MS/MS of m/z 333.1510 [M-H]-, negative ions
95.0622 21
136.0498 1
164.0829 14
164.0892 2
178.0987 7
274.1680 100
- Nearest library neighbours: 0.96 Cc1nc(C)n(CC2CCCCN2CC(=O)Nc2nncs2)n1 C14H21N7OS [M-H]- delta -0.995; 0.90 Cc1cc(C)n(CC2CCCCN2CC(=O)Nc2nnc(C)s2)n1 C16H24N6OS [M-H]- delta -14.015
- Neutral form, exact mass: 334.1576
- Which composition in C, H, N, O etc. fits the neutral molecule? C15H22N6OS
- Assign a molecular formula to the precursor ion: C15H21N6OS-
- Groups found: amide, tertiary amine, piperidine, pyrazole
- SMILES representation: Cc1cc(C)n(CC2CCCCN2CC(=O)Nc2nncs2)n1
- Which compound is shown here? 2-{2-[(3,5-dimethyl-1H-pyrazol-1-yl)methyl]piperidin-1-yl}-N-(1,3,4-thiadiazol-2-yl)acetamide
- Instrument: Bruker timsTOF Pro 2
- CE: 40 eV
- Collision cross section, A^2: 180.0
